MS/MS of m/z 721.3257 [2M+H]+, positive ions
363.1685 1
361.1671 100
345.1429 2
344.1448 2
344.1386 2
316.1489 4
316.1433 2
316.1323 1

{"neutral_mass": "360.1586", "formula": "C21H20N4O2", "fragments": "361.1671 C21H21N4O2+", "rdbe": "14", "smiles": "NC(=O)c1cccc(C(=O)Nc2ccc(-c3cn4c(n3)CCCC4)cc2)c1", "instrument": "Bruker timsTOF Pro 2", "collision_energy": "60 eV", "ccs": "274.8"}
